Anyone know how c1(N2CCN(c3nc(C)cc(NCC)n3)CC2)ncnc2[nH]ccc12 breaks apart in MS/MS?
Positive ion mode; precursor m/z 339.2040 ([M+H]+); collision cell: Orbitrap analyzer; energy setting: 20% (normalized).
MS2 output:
m [5-30%]: 161.082 [C8H9N4+], 179.129 [C9H15N4+]. s [above 30% of base peak]: 339.204 [C17H23N8+].
